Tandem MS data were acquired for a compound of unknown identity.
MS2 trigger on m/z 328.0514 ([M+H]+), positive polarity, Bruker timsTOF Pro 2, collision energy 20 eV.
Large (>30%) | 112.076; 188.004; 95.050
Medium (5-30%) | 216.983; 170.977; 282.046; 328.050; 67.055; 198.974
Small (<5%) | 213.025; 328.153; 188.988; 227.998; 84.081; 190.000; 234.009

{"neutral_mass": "327.0429", "precursor_ion": "C15H16Cl2NO3+", "formula": "C15H15Cl2NO3", "rdbe": "8", "groups": "carboxylic acid; amide; benzene ring; aryl chloride", "smiles": "C(C)(NC(=O)C1CC12CC2)(C(=O)O)c1ccc(Cl)c(Cl)c1"}
